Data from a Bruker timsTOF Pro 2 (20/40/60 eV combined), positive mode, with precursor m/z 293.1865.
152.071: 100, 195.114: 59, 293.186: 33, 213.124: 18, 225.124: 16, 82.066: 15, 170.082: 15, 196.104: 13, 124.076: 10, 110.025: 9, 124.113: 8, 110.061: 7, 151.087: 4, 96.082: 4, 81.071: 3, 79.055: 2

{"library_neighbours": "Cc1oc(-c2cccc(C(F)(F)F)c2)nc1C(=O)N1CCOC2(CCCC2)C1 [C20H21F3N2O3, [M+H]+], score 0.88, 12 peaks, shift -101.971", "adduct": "[M+H]+", "formula": "C16H24N2O3", "fragments": "225.124 C11H17N2O3+; 213.124 C10H17N2O3+; 195.114 C10H15N2O2+; 152.071 C8H10NO2+; 124.113 C8H14N+; 124.076 C7H10NO+; 110.025 C5H4NO2+; 82.066 C5H8N+", "smiles": "Cc1oc(C(C)C)nc1C(=O)N1CCOC(C2CCC2)C1"}
